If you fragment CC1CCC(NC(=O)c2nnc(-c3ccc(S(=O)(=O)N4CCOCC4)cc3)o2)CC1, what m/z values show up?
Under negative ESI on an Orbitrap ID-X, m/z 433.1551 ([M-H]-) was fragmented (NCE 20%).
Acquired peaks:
strong (>30%): 41.9980 294.0555
medium (5-30%): 94.9805
